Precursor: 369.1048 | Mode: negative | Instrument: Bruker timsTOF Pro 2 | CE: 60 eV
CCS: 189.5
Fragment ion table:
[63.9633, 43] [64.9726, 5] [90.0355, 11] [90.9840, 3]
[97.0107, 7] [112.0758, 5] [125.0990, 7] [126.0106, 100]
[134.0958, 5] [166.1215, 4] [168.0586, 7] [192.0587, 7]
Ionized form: [M-H]-
Deduce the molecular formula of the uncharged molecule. C17H23ClN2O3S
Top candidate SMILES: O=C(NC1CCCN(c2ccccc2Cl)C1)C1CCS(=O)(=O)CC1
